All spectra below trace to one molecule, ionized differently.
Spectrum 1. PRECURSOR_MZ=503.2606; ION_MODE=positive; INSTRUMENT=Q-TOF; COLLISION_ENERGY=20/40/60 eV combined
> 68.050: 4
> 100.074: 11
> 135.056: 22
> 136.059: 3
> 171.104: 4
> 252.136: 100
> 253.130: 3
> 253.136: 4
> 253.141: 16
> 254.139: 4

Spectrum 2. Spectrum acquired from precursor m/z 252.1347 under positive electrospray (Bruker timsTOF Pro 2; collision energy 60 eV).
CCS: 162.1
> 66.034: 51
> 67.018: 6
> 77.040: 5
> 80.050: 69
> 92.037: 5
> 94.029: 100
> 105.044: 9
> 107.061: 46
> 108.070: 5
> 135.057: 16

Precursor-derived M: 251.1267 from 503.2606 as [2M+H]+, 251.1274 from 252.1347 as [M+H]+.
formula: C12H17N3O3
fragments: from the [M+H]+ precursor, 135.057 C7H7N2O+, 107.061 C6H7N2+, 94.029 C5H4NO+, 80.050 C5H6N+, 66.034 C4H4N+
smiles: Cc1ncc(C(=O)NCC2(O)CCOC2)c(C)n1
name: N-[(3-hydroxyoxolan-3-yl)methyl]-2,4-dimethylpyrimidine-5-carboxamide
